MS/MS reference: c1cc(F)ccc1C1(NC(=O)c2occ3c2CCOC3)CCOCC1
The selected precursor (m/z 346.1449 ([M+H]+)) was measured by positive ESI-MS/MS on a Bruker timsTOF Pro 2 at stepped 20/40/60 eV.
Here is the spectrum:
above 30% of base peak: 179.087; 168.066; 151.040; 109.045
5-30%: 149.077; 135.061; 123.061; 121.045
